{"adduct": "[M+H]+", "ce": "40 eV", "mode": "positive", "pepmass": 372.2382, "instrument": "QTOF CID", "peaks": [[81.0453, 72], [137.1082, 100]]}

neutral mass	371.2321
formula	C20H29N5O2
smiles	CC(=O)NCc1cc(OC2CCN(Cc3cnn(CC(C)C)c3)C2)ccn1
name	N-({4-[(1-{[1-(2-methylpropyl)-1H-pyrazol-4-yl]methyl}pyrrolidin-3-yl)oxy]pyridin-2-yl}methyl)acetamide
